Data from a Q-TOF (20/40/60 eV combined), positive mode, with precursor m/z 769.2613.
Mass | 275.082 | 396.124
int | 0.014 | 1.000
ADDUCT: [2M+Na]+
FORMULA: C18H17F2N5O2
